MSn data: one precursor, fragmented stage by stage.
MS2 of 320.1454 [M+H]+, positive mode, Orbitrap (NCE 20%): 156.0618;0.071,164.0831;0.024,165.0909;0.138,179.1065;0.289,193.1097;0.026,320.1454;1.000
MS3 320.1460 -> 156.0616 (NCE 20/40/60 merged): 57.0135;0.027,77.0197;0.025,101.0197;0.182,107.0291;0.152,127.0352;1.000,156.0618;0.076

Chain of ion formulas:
C18H20F2NO2+ -(C10H12O2)-> C8H8F2N+
{"formula": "C18H19F2NO2", "smiles": "COc1cc2c(cc1OC)CN(Cc1cc(F)cc(F)c1)CC2"}
